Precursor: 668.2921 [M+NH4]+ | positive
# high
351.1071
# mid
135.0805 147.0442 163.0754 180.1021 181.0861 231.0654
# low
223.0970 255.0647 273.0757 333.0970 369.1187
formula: C32H42O14
class: Prenol lipids / Terpene glycosides
smiles: CC(C)CC(=O)OC1OC=C(COC2OC(CO)C(O)C(O)C2OC(=O)C=Cc2ccc(O)cc2)C2CCC(O)(COC(C)=O)C12
instrument: Orbitrap ID-X
collision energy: NCE 20%
